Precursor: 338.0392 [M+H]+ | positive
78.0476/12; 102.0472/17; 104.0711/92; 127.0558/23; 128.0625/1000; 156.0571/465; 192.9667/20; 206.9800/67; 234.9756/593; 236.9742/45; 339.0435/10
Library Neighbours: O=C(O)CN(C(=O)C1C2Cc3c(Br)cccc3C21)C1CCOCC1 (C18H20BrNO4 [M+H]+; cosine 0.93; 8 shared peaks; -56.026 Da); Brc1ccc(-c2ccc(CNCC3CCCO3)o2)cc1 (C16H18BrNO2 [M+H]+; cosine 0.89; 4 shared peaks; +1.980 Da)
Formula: C15H16BrNO3
Precursor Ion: C15H17BrNO3+
Rdbe: 8
Smiles: C1c2ccc(Br)cc2C2C1C2C(=O)N(C)C(C)C(=O)O
Instrument: Bruker timsTOF Pro 2
Collision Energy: stepped 20/40/60 eV
Ccs: 174.8
